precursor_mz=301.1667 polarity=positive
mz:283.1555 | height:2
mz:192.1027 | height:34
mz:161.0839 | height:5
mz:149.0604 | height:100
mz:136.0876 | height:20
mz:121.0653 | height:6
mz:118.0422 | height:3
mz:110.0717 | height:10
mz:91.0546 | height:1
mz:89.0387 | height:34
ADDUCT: [M+H]+
CANDIDATE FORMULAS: C8H22ClFN8O (+1.7 ppm), C16H20N4O2 (+2.7 ppm), C15H25ClN2O2 (-3.4 ppm), C8H24N6O4S (+4.8 ppm), C11H20F4N4O (+7.0 ppm); 25 CHNOPSFCl formulas within 10 ppm
FORMULA: C16H20N4O2
FRAGMENTS: 192.1027 C11H14NO2+, 161.0839 C8H9N4+, 149.0604 C9H9O2+, 136.0876 C7H10N3+, 121.0653 C8H9O+, 110.0717 C5H8N3+, 89.0387 C7H5+
GROUPS: amide; methoxy; benzene ring
SMILES: C(CNc1ccc(C)nn1)NC(=O)c1ccc(COC)cc1
INSTRUMENT: Bruker timsTOF Pro 2
COLLISION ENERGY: 40 eV
CCS: 178.0
